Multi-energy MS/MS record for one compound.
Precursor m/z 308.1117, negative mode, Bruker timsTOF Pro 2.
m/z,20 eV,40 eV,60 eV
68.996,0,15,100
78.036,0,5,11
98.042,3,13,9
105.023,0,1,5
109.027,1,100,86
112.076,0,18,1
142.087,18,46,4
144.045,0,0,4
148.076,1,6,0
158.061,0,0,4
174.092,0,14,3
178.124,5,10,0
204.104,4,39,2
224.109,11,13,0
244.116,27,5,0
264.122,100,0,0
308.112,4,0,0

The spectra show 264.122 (C12H17F3NO2-) as the strongest signal at low energy, with 68.996 (CF3-) taking its place at high energy.
Q: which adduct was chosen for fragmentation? [M-H]-. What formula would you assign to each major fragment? 264.122 C12H17F3NO2-; 224.109 C12H15FNO2-; 178.124 C11H16NO-; 174.092 C11H12NO-; 142.087 C7H12NO2-; 112.076 C6H10NO-; 109.027 C4H4F3-; 68.996 CF3-. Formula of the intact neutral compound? C13H18F3NO4. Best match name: 1-(3-methyloxane-3-carbonyl)-3-(trifluoromethyl)pyrrolidine-3-carboxylic acid. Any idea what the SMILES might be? CC1(C(=O)N2CCC(C(=O)O)(C(F)(F)F)C2)CCCOC1.
